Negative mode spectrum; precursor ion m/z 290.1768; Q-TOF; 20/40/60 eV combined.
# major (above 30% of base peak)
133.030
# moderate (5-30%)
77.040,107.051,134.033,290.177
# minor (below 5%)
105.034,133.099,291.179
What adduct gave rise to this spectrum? [M-H]-. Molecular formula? C17H25NO3. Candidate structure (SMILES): O=C(Cc1ccccc1O)N(CCO)CC1CCCCC1. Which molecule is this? N-(cyclohexylmethyl)-N-(2-hydroxyethyl)-2-(2-hydroxyphenyl)acetamide.
